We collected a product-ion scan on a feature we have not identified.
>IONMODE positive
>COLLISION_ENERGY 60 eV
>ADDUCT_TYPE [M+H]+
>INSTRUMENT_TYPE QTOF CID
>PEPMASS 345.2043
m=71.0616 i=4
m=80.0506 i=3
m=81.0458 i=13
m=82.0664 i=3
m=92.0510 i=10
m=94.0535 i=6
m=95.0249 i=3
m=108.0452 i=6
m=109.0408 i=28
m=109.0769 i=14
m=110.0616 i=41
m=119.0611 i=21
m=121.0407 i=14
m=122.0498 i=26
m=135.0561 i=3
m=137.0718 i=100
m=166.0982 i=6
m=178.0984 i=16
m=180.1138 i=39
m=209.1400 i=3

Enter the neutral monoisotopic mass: 344.1961
Molecular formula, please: C17H24N6O2
Double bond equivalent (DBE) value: 9
Report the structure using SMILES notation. CC(C)c1[nH]ncc1C(=O)N1CCC(c2cc(O)nc(N(C)C)n2)C1
